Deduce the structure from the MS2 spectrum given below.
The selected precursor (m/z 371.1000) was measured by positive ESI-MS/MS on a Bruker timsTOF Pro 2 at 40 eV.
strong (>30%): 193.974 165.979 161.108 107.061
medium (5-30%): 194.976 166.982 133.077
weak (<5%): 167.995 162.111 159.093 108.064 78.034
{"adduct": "[M+H]+", "precursor_ion": "C18H19N4OS2+", "fragments": "193.974 C8H4NOS2+, 167.995 C7H6NS2+, 165.979 C7H4NS2+, 161.108 C10H13N2+, 133.077 C8H9N2+, 107.061 C6H7N2+, 78.034 C5H4N+", "formula": "C18H18N4OS2", "rdbe": "12", "smiles": "c1cscc1-c1ncc(C(=O)NC2CCN(c3ccccn3)CC2)s1"}
